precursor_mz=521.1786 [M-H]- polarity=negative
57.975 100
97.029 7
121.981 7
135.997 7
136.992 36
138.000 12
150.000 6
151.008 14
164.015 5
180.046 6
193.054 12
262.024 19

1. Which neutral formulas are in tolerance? C23H28F2N6O4S (-0.4 ppm), C27H31N4O3PS (+0.8 ppm), C20H35ClF4N4OS2 (-3.5 ppm), C35H32Cl2 (-4.3 ppm); 216 CHNOPSFCl formulas within 5 ppm
2. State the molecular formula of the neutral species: C23H28F2N6O4S
3. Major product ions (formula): 97.029 C5H5O2-
4. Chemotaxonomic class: Organoheterocyclic compounds > Triazolopyrimidines
5. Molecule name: Ticagrelor
6. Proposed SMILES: CCCSc1nc(NC2CC2c2ccc(F)c(F)c2)c2nnn(C3CC(OCCO)C(O)C3O)c2n1
7. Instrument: Orbitrap ID-X
8. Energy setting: NCE 60
